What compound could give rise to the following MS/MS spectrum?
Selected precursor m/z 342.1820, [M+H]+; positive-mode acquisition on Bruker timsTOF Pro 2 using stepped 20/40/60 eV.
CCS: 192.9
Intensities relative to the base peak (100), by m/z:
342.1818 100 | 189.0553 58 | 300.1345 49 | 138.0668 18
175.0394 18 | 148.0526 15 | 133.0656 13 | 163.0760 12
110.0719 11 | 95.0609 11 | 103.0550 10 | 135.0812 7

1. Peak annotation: 300.1345 C16H18N3O3+; 189.0553 C11H9O3+; 175.0394 C10H7O3+; 138.0668 C6H8N3O+; 133.0656 C9H9O+
2. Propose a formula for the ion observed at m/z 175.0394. C10H7O3+
3. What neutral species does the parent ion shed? C3H6 (propene) to 300.1345
4. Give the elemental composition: C19H23N3O3
5. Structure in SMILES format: c12cccc(OC)c1oc(C(=O)Nc1c(C)nn(C(C)C)c1C)c2C
